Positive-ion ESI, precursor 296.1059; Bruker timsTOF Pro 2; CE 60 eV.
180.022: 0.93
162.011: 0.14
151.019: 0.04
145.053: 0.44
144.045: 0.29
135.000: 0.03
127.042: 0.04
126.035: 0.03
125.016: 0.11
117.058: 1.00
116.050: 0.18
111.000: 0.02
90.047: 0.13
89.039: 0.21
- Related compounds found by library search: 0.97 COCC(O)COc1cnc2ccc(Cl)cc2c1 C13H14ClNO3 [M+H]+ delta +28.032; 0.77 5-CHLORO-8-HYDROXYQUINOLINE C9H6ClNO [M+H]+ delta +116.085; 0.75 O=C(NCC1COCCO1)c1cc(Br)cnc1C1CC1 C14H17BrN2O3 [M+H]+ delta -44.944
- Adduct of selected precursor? [M+H]+
- Formulas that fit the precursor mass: C8H18ClN7OS (+1.4 ppm), C15H18ClNO3 (+3.7 ppm), C13H20ClF2NS (+4.5 ppm), C9H19ClN5O2P (+7.2 ppm), C16H13N3O3 (+9.9 ppm); 36 CHNOPSFCl formulas within 10 ppm
- Neutral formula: C15H18ClNO3
- Class-specific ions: 125.016 = chlorobenzyl
- Structure, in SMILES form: CC(C)OCC(O)COc1cnc2ccc(Cl)cc2c1
